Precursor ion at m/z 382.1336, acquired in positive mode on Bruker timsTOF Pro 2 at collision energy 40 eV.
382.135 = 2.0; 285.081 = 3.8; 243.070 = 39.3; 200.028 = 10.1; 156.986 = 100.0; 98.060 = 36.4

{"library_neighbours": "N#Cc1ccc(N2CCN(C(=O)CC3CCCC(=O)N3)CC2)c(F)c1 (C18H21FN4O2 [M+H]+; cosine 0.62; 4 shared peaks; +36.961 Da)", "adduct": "[M+H]+", "neutral_mass": "381.1255", "formula": "C18H21ClFN3O3", "fragments": "285.081 C13H15ClFN2O2+; 243.070 C11H13ClFN2O+; 200.028 C9H8ClFNO+; 156.986 C7H3ClFO+; 98.060 C5H8NO+", "groups": "amide, lactam, benzene ring, piperazine, aryl fluoride, aryl chloride", "smiles": "O=C1CCCC(CC(=O)N2CCN(C(=O)c3ccc(Cl)cc3F)CC2)N1"}
